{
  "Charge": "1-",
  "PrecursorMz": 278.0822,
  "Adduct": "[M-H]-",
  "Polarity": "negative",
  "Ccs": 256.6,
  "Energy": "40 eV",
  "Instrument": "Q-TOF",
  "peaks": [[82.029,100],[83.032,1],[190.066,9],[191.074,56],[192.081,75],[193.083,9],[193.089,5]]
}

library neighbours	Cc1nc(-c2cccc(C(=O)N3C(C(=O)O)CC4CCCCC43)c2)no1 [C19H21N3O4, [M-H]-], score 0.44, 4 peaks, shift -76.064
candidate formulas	C17H13NO3 (-0.2 ppm), C15H15F2NS (+0.5 ppm), C5H13F4N7S (+2.0 ppm), C7H14FN7O2S (-6.8 ppm), C11H18ClNO5 (+7.6 ppm); 31 CHNOPSFCl formulas within 10 ppm
formula	C17H13NO3
precursor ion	C17H12NO3-
fragments	193.089 C14H11N-; 192.081 C14H10N-; 191.074 C14H9N-; 190.066 C14H8N-; 82.029 C4H4NO-
groups	carboxylic acid; benzene ring
smiles	O=C(O)c1c(-c2ccc(-c3ccccc3)cc2)noc1C
